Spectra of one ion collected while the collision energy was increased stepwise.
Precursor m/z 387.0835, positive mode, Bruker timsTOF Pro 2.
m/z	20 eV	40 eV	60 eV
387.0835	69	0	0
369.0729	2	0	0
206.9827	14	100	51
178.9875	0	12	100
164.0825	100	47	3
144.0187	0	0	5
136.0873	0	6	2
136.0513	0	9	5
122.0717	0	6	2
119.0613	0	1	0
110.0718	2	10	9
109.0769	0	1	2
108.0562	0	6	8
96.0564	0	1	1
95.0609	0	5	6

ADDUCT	[M+H]+
FRAGMENTS	206.9827 C8H3ClF3O+; 178.9875 C7H3ClF3+
FORMULA	C16H14ClF3N4O2
SMILES	Cn1cc(N2CCC(NC(=O)c3ccc(C(F)(F)F)cc3Cl)C2=O)cn1
